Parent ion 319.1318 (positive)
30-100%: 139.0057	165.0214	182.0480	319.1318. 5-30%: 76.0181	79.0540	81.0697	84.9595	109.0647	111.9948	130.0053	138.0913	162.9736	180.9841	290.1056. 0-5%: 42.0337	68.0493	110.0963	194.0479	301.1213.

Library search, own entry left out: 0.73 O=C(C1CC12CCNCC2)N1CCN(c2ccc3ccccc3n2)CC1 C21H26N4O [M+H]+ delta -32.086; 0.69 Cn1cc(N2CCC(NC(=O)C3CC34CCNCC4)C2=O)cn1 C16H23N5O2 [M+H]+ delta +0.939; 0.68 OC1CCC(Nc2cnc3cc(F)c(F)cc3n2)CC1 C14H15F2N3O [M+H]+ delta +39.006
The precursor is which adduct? [M+H]+
Best-fit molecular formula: C16H19ClN4O
Annotate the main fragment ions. 290.1056 C15H17ClN3O+; 182.0480 C8H9ClN3+; 165.0214 C8H6ClN2+; 138.0913 C8H12NO+; 109.0647 C7H9O+; 81.0697 C6H9+; 79.0540 C6H7+; 76.0181 C5H2N+
Note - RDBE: 9
What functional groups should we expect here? amide; secondary amine; pyridine; piperidine; imidazole; aryl chloride
SMILES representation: O=C(NCc1cn2cc(Cl)ccc2n1)C1CC12CCNCC2
MS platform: Orbitrap ID-X, MSn scans merged into one pseudo-MS2
Collision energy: merged NCE 20/30/40/60
